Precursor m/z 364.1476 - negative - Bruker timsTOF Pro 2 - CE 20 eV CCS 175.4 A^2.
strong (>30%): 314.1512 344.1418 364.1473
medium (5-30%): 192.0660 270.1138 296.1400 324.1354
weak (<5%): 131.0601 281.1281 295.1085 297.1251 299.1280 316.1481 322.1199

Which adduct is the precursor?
[M-H]-
Candidate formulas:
C18H21F2N3O3 (-0.6 ppm), C14H28N3O4PS (+2.9 ppm), C24H19N3O (+5.7 ppm); 71 CHNOPSFCl formulas within 10 ppm
Elemental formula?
C18H21F2N3O3
Assigned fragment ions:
344.1418 C18H19FN3O3-; 324.1354 C18H18N3O3-; 314.1512 C17H20N3O3-
Translate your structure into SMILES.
COc1ccc(CCNC(=O)C2CCCc3[nH]ncc32)cc1OC(F)F
Name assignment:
N-{2-[3-(difluoromethoxy)-4-methoxyphenyl]ethyl}-4,5,6,7-tetrahydro-1H-indazole-4-carboxamide
